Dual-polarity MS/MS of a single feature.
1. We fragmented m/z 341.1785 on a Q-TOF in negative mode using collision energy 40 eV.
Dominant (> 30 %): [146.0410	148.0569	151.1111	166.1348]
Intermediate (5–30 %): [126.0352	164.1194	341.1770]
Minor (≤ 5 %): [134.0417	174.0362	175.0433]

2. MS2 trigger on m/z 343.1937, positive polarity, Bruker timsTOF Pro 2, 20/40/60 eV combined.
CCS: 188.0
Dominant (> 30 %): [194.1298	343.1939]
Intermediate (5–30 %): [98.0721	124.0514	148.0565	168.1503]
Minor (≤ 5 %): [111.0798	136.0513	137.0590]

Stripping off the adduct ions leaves 342.1858 from 341.1785 as [M-H]-; 342.1864 from 343.1937 as [M+H]+.
Question: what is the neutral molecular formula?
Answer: C19H23FN4O
Question: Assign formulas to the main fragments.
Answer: from the [M+H]+ precursor, 194.1298 C10H16N3O+, 168.1503 C9H18N3+, 148.0565 C9H7FN+, 124.0514 C5H6N3O+, 98.0721 C4H8N3+
Question: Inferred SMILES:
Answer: CC(C)CCc1cc(NC(=O)Cc2c[nH]c3ccc(F)cc23)n(C)n1
